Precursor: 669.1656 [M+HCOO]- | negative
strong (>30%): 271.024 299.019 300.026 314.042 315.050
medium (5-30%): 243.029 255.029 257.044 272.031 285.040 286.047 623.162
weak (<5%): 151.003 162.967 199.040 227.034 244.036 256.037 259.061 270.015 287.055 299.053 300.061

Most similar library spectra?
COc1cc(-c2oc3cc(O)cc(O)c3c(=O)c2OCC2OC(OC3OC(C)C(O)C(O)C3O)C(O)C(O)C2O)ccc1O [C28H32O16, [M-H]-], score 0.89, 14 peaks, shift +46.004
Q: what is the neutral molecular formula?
C28H32O16
Which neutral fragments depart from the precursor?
CH2O2 (formic acid from the adduct) to 623.162
Identify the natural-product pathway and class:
Shikimates and Phenylpropanoids / Flavonoids
Annotation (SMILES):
COc1cc(-c2oc3cc(O)cc(O)c3c(=O)c2OC2OC(COC3OC(C)C(O)C(O)C3O)C(O)C(O)C2O)ccc1O
In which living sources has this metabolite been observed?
Calendula officinalis, Ginkgo biloba, Artemisia capillaris and 44 more
Instrument:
Orbitrap ID-X
Which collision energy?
merged NCE 15/20/60
